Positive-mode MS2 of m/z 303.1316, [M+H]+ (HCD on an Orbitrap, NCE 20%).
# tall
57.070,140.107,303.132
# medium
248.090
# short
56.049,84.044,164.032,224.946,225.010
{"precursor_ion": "C14H18F3N2O2+", "formula": "C14H17F3N2O2", "smiles": "CC(C)(C)C(=O)N1CC(Oc2ccnc(C(F)(F)F)c2)C1"}
